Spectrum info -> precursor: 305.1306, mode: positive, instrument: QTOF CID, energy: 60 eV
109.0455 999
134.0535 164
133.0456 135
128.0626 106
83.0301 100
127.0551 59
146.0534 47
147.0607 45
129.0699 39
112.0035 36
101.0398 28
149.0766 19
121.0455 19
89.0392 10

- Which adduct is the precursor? [M+H]+
- What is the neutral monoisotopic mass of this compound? 304.1223
- Which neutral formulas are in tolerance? C11H20F4N2OS (+0.3 ppm), C13H24ClF3S (-2.0 ppm), C16H17FN2O3 (+3.3 ppm), C8H22ClFN6OS (-5.0 ppm), C9H22F2N4OS2 (+9.9 ppm); 45 CHNOPSFCl formulas within 10 ppm
- Formula: C16H17FN2O3
- Give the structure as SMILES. CCOc1nc(C(=O)NC2CC(c3cccc(F)c3)C2)co1
